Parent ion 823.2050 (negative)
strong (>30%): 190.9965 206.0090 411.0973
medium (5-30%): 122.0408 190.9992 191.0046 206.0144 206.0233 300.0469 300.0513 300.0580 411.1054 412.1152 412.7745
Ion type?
[2M-H]-
What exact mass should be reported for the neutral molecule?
412.1068
Anyone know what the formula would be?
C19H19F3N2O3S
Ring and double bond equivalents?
10
Substructure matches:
amide; sulfonamide; benzene ring; piperidine; aryl fluoride
Deduced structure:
O=C(Nc1ccc(F)cc1)C1CCN(S(=O)(=O)c2ccc(C(F)F)cc2)CC1
MS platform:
Bruker timsTOF Pro 2
Which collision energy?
60 eV
Collision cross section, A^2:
261.1
